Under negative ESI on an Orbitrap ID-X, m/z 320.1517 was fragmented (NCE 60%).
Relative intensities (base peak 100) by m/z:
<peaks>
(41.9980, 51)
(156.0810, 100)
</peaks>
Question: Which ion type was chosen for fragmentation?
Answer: [M-H]-
Question: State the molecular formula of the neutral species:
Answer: C18H19N5O
Question: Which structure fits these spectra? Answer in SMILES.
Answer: O=C(NCCNc1ncccn1)C(c1ccccc1)n1cccc1
